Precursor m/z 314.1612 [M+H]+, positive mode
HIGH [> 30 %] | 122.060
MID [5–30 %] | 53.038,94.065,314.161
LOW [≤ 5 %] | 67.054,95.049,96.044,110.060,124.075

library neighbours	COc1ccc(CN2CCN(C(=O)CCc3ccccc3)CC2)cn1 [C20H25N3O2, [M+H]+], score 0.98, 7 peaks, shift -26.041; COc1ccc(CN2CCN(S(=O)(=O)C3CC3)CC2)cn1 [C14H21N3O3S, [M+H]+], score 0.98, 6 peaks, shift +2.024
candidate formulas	C16H19N5O2 (+0.2 ppm), C8H21ClFN9O (-0.8 ppm), C12H24FNO7 (+0.8 ppm), C13H23ClF3N3 (+2.1 ppm), C11H22F3N5S (-2.8 ppm); 12 CHNOPSFCl formulas within 5 ppm
formula	C16H19N5O2
smiles	COc1ccc(CN2CCC(NC(=O)c3cnccn3)C2)cn1
name	N-{1-[(6-METHOXYPYRIDIN-3-YL)METHYL]PYRROLIDIN-3-YL}PYRAZINE-2-CARBOXAMIDE
instrument	Orbitrap ID-X
collision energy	merged NCE 20/30/60
